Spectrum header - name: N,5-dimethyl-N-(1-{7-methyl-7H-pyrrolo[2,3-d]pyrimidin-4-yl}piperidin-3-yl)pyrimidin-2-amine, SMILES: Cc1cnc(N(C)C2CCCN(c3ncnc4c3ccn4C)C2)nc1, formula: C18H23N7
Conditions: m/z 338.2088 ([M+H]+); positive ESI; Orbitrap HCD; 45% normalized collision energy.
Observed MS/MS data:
1) 161.0820; 257 (C8H9N4+)
2) 187.0977; 158 (C10H11N4+)
3) 215.1290; 999 (C12H15N4+)
4) 267.1241; 21
5) 338.2084; 37 (C18H24N7+)
